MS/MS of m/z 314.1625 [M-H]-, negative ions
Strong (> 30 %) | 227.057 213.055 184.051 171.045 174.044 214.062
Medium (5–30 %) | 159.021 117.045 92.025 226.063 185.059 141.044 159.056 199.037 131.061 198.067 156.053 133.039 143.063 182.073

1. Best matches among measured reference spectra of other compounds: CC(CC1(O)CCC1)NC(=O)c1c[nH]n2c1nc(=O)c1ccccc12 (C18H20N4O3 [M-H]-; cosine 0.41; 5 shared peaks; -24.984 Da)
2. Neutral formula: C16H21N5O2
3. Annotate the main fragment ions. 227.057 C11H7N4O2-; 214.062 C11H8N3O2-; 213.055 C11H7N3O2-
4. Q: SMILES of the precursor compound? CCN1CCN(C(=O)c2cc(C)nc(O)c2)CC1c1ncc[nH]1
5. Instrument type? Bruker timsTOF Pro 2
6. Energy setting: 60 eV
7. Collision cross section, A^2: 184.9
